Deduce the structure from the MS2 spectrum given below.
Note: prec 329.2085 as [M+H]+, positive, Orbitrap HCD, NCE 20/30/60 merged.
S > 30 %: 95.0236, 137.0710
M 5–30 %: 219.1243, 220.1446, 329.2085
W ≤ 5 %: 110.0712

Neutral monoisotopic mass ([M+H]+): 329.2085 - 1.0073 = 328.2012 Da
Candidates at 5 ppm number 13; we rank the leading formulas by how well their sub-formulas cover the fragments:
C17H24N6O +0.2 ppm, 100%
C14H25FN6O2 -3.3 ppm, 96%
C15H29N4O2P -4.8 ppm, 96%
C16H28N2O5 +4.3 ppm, 91%
C17H24N6O is favoured by the fragmentation data (+0.2 ppm; RDBE 9).
How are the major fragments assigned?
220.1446 C12H18N3O+, loss of C5H7N3
219.1243 C11H15N4O+, loss of C6H10N2
137.0710 C7H9N2O+, loss of C10H16N4
110.0712 C5H8N3+, loss of C12H17N3O
95.0236 C4H3N2O+, loss of C13H22N4
Substructure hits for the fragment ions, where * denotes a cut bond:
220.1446 *C1CCN(C(=O)c2cnn(C(C)C)c2)CC1
219.1243 *C(=O)N1CCC(N(C)c2cccnn2)CC1
137.0710 *C(=O)c1cnn(C(C)C)c1
110.0712 *N(C)c1cccnn1
Output: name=N-methyl-N-{1-[1-(propan-2-yl)-1H-pyrazole-4-carbonyl]piperidin-4-yl}pyridazin-3-amine; formula=C17H24N6O; smiles=CC(C)n1cc(C(=O)N2CCC(N(C)c3cccnn3)CC2)cn1
